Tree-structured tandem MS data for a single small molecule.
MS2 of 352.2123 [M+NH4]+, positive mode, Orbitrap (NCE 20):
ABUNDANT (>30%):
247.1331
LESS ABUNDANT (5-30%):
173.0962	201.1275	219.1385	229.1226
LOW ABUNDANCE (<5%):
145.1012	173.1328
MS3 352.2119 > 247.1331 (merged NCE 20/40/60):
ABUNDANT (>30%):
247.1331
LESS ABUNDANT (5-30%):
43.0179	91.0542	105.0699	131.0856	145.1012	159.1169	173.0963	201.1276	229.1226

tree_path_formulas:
C19H30NO5+ -(C4H11NO2)-> C15H19O3+
Which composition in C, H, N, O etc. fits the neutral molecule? C19H26O5. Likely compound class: Lipids and lipid-like molecules > Prenol lipids > Terpene lactones. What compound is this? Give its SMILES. CC(C)C(=O)OC1C2C(CC(C)C3C=CC(=O)C31C)OC(=O)C2C. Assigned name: Arnicolide C. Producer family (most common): Asteraceae.
